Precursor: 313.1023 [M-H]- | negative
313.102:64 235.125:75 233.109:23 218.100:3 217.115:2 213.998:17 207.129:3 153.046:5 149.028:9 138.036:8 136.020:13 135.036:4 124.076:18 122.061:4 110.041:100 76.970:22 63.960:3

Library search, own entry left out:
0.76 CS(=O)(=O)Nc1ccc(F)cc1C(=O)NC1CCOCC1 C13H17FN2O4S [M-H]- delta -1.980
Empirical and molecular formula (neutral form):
C14H19FN2O3S
Deduce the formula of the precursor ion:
C14H18FN2O3S-
Elucidated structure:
c1c(F)ccc(NS(C)(=O)=O)c1C(=O)N1CCCC(C)C1
Instrument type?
Bruker timsTOF Pro 2
Collision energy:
40 eV
CCS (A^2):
168.9
